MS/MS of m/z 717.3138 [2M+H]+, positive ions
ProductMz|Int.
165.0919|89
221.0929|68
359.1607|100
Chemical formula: C19H22N2O5
Q: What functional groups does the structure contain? methoxy, urea, benzene ring
Candidate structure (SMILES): COc1ccc(C(C)NC(=O)NCc2ccc3c(c2)OCO3)c(OC)c1
Instrument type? Bruker timsTOF Pro 2
Collision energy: 20/40/60 eV combined
Collision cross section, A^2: 257.2
